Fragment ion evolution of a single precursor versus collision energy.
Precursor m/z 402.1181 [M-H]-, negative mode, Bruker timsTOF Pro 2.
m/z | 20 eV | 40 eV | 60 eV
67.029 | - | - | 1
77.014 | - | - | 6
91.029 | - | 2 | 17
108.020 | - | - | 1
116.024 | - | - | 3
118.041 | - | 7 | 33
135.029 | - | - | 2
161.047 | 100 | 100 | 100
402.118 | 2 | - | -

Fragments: 161.047 C7H5N4O-; 118.041 C6H4N3-
Formula: C19H16F3N5O2
Smiles: NC(=O)c1cnn2c(C(=O)NC3(c4cccc(C(F)(F)F)c4)CCC3)ccnc12
